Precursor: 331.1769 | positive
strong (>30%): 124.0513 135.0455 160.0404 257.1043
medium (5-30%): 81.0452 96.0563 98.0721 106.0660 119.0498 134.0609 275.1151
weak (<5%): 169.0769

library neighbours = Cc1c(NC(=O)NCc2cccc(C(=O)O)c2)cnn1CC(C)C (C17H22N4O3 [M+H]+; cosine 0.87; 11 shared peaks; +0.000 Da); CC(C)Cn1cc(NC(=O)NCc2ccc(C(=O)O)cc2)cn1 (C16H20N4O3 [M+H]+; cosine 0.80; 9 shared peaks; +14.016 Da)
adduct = [M+H]+
formula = C17H22N4O3
fragments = 257.1043 C13H13N4O2+; 160.0404 C9H6NO2+; 135.0455 C8H7O2+; 134.0609 C8H8NO+; 124.0513 C5H6N3O+; 106.0660 C7H8N+; 98.0721 C4H8N3+; 81.0452 C4H5N2+
smiles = C(C)C(C)n1ncc(NC(=O)NCc2cccc(C(=O)O)c2)c1C
instrument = Bruker timsTOF Pro 2
collision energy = 40 eV
ccs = 182.6
